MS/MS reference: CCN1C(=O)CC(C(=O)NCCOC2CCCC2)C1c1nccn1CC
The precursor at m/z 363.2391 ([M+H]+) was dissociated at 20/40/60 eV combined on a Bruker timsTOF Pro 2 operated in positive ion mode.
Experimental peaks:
# Mass;INTENSITY;label
97.076;14;C5H9N2+
112.076;12;C6H10NO+
133.077;4;C8H9N2+
135.092;11;C8H11N2+
138.056;12;C7H8NO2+
152.119;9;C8H14N3+
163.087;14;C9H11N2O+
208.145;10;C11H18N3O+
234.124;9;C12H16N3O2+
250.120;7;C12H16N3O3+
295.178;9;C14H23N4O3+
363.240;100;C19H31N4O3+
CCS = 194.7
